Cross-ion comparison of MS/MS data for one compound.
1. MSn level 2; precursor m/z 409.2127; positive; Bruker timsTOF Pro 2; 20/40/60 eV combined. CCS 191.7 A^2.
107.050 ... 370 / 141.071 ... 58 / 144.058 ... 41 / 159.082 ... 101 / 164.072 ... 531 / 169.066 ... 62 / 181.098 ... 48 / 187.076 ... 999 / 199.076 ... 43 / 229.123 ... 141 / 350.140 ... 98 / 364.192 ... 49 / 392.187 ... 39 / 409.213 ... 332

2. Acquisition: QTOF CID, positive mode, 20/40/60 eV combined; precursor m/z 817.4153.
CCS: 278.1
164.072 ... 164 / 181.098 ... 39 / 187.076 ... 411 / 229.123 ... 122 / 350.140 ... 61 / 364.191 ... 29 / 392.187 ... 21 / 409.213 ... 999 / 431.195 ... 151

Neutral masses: 408.2054 from 409.2127 as [M+H]+; 408.2040 from 817.4153 as [2M+H]+.
Give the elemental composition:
C24H28N2O4
Main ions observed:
from the [2M+H]+ precursor, 409.213 C24H29N2O4+, 350.140 C21H20NO4+, 229.123 C15H17O2+, 187.076 C12H11O2+, 164.072 C9H10NO2+
SMILES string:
C1(C(=O)NCc2cccc(OCC(N)=O)c2)CC12CCOc1ccc(C(C)C)cc12
